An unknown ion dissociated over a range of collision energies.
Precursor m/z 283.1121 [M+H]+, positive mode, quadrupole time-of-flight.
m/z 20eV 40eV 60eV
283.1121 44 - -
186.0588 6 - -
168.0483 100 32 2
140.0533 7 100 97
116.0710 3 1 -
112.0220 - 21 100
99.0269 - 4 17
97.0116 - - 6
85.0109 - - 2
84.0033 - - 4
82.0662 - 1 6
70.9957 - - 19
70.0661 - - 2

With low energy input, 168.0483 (C8H10NOS+) is the prominent product ion; with high energy input, 112.0220 (C5H6NS+) is.
Question: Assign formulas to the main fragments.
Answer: 168.0483 C8H10NOS+, 140.0533 C7H10NS+, 112.0220 C5H6NS+
Question: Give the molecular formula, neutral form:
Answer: C13H18N2O3S
Question: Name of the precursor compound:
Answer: (2R)-1-[4-(2-methyl-1,3-thiazol-4-yl)butanoyl]pyrrolidine-2-carboxylic acid
Question: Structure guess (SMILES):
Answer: Cc1nc(CCCC(=O)N2CCCC2C(=O)O)cs1
